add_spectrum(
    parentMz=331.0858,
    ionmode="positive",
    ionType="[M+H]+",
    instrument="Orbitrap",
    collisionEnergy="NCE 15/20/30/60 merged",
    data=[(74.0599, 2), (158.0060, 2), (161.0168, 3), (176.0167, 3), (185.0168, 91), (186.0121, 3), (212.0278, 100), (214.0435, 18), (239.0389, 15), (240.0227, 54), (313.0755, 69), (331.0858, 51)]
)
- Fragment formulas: 313.0755 C15H13N4O2S+, 240.0227 C12H6N3OS+, 239.0389 C12H7N4S+, 214.0435 C11H8N3S+, 212.0278 C11H6N3S+
- Mass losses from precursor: H2O (water) to 313.0755
- What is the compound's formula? C15H14N4O3S
- Which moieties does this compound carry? amide; alcohol; benzene ring; thiazole
- Connectivity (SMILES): O=C(NC(CO)CO)c1nccnc1-c1nc2ccccc2s1
